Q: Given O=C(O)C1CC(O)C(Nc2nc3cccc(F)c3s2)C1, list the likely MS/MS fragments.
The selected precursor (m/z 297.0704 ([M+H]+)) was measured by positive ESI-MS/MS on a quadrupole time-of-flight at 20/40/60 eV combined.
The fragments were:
Mass           rel_int (%)
83.050         5.6
127.002        8.8
141.004        6.3
142.012        7.3
154.012        5.6
167.015        3.8
168.016        30.2
169.024        43.9
181.024        4.0
191.021        5.7
195.003        13.6
206.044        5.5
218.032        3.9
233.055        51.9
279.060        64.3
297.071        100.0
CCS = 162.2
